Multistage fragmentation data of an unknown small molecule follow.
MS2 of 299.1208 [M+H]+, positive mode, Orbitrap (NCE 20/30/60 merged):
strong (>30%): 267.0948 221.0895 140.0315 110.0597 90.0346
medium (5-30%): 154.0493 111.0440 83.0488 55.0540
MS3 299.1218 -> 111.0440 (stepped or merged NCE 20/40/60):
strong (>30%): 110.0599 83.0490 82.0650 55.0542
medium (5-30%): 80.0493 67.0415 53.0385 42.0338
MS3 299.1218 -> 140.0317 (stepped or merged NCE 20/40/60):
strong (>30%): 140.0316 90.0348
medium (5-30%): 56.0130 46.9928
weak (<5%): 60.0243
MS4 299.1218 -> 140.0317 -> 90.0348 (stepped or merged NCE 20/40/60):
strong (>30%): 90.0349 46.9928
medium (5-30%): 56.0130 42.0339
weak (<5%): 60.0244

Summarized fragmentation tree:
C11H18F3N2O4+ -(C5H11F3N2O2)-> C6H7O2+
C11H18F3N2O4+ -(C7H13NO3)-> C4H5F3NO+ -(CF2)-> C3H5FNO+
Formula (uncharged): C11H17F3N2O4. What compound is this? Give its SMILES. FC(F)(F)CN(C)C(=O)N1CCC(OC)(C(=O)O)CC1.
